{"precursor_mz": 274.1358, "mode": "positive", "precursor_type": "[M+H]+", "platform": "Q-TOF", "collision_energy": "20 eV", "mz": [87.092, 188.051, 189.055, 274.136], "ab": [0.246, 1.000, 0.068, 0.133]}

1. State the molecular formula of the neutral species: C15H16FN3O
2. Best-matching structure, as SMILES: NC1CCN(C(=O)c2c[nH]cc2-c2ccc(F)cc2)C1
